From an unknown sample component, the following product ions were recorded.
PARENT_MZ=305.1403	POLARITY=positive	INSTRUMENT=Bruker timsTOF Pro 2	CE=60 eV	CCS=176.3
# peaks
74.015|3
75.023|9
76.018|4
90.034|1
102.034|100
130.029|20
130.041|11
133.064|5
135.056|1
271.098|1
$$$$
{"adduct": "[M+H]+", "formula": "C18H16N4O", "smiles": "n1(CCC)c(NC(=O)c2ccc(C#N)cc2)nc2ccccc21", "name": "4-cyano-N-(1-propyl-1H-1,3-benzodiazol-2-yl)benzamide"}
